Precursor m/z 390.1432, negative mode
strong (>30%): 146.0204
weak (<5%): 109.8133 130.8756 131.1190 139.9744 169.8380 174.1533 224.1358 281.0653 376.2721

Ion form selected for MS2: [M-H]-. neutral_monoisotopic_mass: 391.1508. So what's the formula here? C20H20F3N3O2. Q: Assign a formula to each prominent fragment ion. 146.0204 C6H3F3N-. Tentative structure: O=C(NC1CCCN(C(=O)Cc2ccccc2)C1)c1cccnc1C(F)(F)F. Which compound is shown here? N-[1-(2-phenylacetyl)piperidin-3-yl]-2-(trifluoromethyl)pyridine-3-carboxamide. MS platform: Bruker timsTOF Pro 2. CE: 40 eV. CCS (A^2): 197.7.
